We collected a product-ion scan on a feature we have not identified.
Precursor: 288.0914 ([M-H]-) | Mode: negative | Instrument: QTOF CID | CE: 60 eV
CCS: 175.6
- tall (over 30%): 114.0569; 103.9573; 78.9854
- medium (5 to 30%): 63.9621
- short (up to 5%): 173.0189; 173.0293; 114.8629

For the [M-H]- case the neutral comes to 288.0914 + 1.0073 = 289.0987 Da.
A 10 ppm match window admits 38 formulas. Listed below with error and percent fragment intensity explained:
C12H19NO5S +1.0 ppm, 98%
C10H21F2NO2S2 +1.7 ppm, 96%
C9H20FNO6S -3.0 ppm, 98%
Fragment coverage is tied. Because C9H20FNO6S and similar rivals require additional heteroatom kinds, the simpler C12H19NO5S is chosen (+1.0 ppm; RDBE 4).
Product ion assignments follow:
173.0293 C7H9O3S-, loss of C5H9NO2
114.0569 C5H8NO2-, loss of C7H10O3S
103.9573 C2O3S-, loss of C10H18NO2
78.9854 CH3O2S-, loss of C11H15NO3
63.9621 O2S-, loss of C12H18NO3
Proposed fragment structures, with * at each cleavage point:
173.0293 *C(=O)CS(=O)(=O)C1CCCC1
114.0569 *N1CCC(C(=O)O)C1
103.9573 *C(=O)CS(*)(=O)=O
78.9854 *CS(*)(=O)=O
Best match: O=C(O)C1CCN(C(=O)CS(=O)(=O)C2CCCC2)C1 [C12H19NO5S]
